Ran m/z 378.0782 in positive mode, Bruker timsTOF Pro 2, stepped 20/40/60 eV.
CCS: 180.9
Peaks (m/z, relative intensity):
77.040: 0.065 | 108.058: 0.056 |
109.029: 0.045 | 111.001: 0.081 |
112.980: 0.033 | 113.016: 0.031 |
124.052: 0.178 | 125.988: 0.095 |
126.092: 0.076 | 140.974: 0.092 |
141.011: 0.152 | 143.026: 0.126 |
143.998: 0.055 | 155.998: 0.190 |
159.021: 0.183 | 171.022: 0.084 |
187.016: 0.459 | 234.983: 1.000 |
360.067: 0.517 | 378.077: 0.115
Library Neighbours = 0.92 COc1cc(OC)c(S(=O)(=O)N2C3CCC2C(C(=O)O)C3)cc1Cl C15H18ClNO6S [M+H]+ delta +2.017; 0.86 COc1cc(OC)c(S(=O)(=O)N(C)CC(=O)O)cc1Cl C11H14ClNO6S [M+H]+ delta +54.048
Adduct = [M+H]+
Formula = C15H20ClNO6S
Fragments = 360.067 C15H19ClNO5S+; 234.983 C8H8ClO4S+; 171.022 C8H8ClO2+; 159.021 C7H8ClO2+; 143.026 C7H8ClO+; 141.011 C7H6ClO+; 126.092 C7H12NO+; 111.001 C6H4Cl+
Smiles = c1c(OC)c(Cl)cc(S(=O)(=O)N2CCCC(CC(=O)O)C2)c1OC
Name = 2-[1-(5-chloro-2,4-dimethoxybenzenesulfonyl)piperidin-3-yl]acetic acid
